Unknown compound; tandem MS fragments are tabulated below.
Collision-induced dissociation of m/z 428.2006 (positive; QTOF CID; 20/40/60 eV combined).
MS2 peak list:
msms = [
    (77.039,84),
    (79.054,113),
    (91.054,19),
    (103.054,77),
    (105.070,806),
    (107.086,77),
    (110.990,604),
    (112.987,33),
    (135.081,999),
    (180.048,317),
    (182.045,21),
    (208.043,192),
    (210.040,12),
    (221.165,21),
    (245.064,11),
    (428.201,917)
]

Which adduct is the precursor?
[M+H]+
What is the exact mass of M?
427.1930
Assign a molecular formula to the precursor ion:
C23H30N3O3S+
Identify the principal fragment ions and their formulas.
208.043 C10H10NO2S+; 180.048 C9H10NOS+; 135.081 C9H11O+; 110.990 C5H3OS+; 107.086 C8H11+; 105.070 C8H9+; 79.054 C6H7+; 77.039 C6H5+
Which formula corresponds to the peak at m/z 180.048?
C9H10NOS+
Neutral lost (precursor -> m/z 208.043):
C13H20N2O
Class-specific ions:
77.039 = phenyl
What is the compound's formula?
C23H29N3O3S
Index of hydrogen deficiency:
11
Substructures:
amide, methoxy, tertiary amine, benzene ring, piperazine, pyrrolidine, thiophene
Which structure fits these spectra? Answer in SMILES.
c1csc(C(=O)N2CCCC2C(=O)N2CCN(Cc3cc(C)ccc3OC)CC2)c1
Exam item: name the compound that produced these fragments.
1-[(2-methoxy-5-methylphenyl)methyl]-4-[1-(thiophene-2-carbonyl)pyrrolidine-2-carbonyl]piperazine
